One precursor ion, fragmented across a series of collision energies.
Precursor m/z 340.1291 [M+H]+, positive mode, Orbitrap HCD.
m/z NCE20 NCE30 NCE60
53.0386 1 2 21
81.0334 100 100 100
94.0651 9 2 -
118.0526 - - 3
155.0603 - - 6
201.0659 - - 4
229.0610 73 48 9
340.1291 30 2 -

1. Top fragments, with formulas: 229.0610 C12H9N2O3+; 81.0334 C5H5O+; 53.0386 C4H5+
2. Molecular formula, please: C18H17N3O4
3. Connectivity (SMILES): Cc1c(C(=O)O)cnn1-c1ccc(C(=O)N(C)Cc2ccoc2)cc1
